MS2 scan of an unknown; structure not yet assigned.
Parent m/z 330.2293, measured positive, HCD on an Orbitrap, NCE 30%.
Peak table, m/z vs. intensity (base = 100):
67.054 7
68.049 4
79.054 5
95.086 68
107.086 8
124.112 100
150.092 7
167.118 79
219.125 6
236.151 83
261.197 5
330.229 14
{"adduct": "[M+H]+", "neutral_mass": "329.2216", "precursor_ion": "C18H28N5O+", "formula": "C18H27N5O", "groups": "urea; pyrrolidine", "smiles": "O=C(NC1CCCC12CC2)N1CC(Cn2cnnc2)C2(CCC2)C1", "name": "N-{spiro[2.4]heptan-4-yl}-8-[(4H-1,2,4-triazol-4-yl)methyl]-6-azaspiro[3.4]octane-6-carboxamide"}
